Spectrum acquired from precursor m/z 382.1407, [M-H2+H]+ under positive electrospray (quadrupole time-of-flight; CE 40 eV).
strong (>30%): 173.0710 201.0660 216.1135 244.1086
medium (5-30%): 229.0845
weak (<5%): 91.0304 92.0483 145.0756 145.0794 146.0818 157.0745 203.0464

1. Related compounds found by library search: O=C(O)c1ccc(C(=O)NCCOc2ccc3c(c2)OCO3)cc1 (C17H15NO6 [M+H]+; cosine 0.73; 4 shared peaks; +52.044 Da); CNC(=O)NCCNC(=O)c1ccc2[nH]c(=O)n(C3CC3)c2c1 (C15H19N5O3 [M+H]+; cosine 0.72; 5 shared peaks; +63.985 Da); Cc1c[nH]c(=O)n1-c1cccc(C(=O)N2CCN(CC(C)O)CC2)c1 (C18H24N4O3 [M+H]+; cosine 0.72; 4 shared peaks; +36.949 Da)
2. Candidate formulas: C15H24F3N3O3S (+0.1 ppm), C11H23F2N9S2 (+1.3 ppm), C19H27FNO2PS (+1.7 ppm), C15H22ClF4N5 (-2.4 ppm), C20H21N3O5 (+2.5 ppm); 97 CHNOPSFCl formulas within 10 ppm
3. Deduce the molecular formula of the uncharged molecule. C20H21N3O5
4. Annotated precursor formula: C20H20N3O5+
5. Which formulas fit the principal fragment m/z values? 216.1135 C12H14N3O+, 201.0660 C11H9N2O2+, 173.0710 C10H9N2O+
6. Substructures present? amide, lactam, aniline nitrogen, benzene ring
7. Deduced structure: CC1C(=O)Nc2cc(C(=O)NCCOc3ccc4c(c3)OCO4)ccc2N1C
